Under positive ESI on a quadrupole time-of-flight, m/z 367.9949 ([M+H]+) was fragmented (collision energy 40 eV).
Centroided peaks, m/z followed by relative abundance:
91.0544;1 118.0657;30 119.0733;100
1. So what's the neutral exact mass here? 366.9878
2. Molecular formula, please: C15H14BrNO3S
3. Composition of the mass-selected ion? C15H15BrNO3S+
4. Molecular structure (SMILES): O=S(=O)(c1ccc(Br)c(OC)c1)N1CCc2ccccc21
